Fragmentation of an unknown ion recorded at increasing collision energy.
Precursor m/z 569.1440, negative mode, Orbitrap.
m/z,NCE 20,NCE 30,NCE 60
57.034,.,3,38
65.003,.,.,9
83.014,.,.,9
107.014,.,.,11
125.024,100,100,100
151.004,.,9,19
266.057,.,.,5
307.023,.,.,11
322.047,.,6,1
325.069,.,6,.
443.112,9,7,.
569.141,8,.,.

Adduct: [M-H]-
Formula: C32H26O10
Class: Flavonoids / Biflavonoids and polyflavonoids
Np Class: Shikimates and Phenylpropanoids / Flavonoids / Flavanones
Smiles: COc1ccc(C2Oc3cc(O)cc(O)c3C(=O)C2C2C(=O)c3c(O)cc(O)cc3OC2c2ccc(OC)cc2)cc1
Name: (-)-CHAMAEJASMENIN B
Main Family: Thymelaeaceae
